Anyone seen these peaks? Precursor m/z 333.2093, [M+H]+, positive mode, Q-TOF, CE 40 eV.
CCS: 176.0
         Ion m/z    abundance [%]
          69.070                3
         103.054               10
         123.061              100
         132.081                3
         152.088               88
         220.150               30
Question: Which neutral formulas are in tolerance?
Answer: C10H27ClF2N8 (+1.5 ppm), C18H25FN4O (+2.4 ppm), C8H26F2N10S (-3.1 ppm), C17H29FO5 (+6.4 ppm), C13H28N6O2S (+7.8 ppm); 22 CHNOPSFCl formulas within 10 ppm
Question: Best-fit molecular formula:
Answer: C18H25FN4O
Question: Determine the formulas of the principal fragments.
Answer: 220.150 C14H19FN+, 152.088 C9H11FN+, 123.061 C8H8F+
Question: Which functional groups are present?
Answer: tertiary amine, benzene ring, aryl fluoride
Question: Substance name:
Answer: 5-({cyclopentyl[2-(3-fluorophenyl)ethyl]amino}methyl)-N,N-dimethyl-1,2,4-oxadiazol-3-amine
Question: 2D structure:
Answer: CN(C)c1noc(CN(CCc2cccc(F)c2)C2CCCC2)n1
